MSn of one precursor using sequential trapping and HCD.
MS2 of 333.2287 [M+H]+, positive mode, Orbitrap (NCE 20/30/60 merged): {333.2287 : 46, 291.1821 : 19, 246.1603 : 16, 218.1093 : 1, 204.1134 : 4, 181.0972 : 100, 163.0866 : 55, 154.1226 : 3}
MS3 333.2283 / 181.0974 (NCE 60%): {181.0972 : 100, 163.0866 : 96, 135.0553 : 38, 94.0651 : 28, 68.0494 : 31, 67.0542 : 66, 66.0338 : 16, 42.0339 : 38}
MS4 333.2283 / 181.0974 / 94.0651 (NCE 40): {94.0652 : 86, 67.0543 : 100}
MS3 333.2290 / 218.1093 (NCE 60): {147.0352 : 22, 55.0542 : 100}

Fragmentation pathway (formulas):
C18H29N4O2+, minus C9H16N2 gives C9H13N2O2+, minus C3H5NO2 gives C6H8N+
1. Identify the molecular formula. C18H28N4O2
2. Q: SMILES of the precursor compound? CC1CN(C(=O)c2nn(C)c3c2CCCC3)CC1N1CCOCC1
